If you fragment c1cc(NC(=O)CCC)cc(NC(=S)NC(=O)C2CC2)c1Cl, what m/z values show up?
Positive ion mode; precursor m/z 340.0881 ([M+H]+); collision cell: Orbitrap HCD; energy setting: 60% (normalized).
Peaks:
mz <- c(184.9933, 69.0334, 150.0244, 86.0599, 127.0182, 143.0369, 44.0131, 255.0351)
intensity <- c(100, 41, 20, 17, 17, 16, 16, 14)
ion <- c("C7H6ClN2S+", "C4H5O+", "C7H6N2S+", "C4H8NO+", NA, "C6H8ClN2+", "CH2NO+", "C11H12ClN2OS+")
